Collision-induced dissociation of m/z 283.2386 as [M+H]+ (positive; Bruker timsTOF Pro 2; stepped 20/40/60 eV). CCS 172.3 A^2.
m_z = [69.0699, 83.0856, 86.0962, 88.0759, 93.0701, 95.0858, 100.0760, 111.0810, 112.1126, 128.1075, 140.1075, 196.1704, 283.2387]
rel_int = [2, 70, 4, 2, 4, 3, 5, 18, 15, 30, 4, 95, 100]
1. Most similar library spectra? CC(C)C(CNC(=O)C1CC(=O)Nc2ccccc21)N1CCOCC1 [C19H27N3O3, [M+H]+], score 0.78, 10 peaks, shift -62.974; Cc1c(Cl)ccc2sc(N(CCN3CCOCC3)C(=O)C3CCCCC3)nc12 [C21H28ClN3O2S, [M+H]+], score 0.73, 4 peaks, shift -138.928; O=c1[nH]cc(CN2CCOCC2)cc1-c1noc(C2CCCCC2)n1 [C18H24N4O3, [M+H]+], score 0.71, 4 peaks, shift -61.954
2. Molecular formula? C16H30N2O2
3. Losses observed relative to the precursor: C4H9NO (morpholine) to 196.1704
4. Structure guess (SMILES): CC(C)C(CNC(=O)C1CCCCC1)N1CCOCC1
